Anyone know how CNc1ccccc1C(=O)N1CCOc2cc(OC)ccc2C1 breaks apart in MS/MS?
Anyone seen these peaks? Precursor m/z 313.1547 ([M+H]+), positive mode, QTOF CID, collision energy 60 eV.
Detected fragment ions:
77.0387	34	C6H5+
79.0542	21	C6H7+
89.0388	10	C7H5+
91.0545	30	C7H7+
106.0657	100	C7H8N+
116.0499	79	C8H6N+
118.0532	28	C7H6N2+
131.0607	5	C8H7N2+
132.0684	21	C8H8N2+
133.0765	67	C8H9N2+
134.0606	22	C8H8NO+
177.1026	6	C10H13N2O+
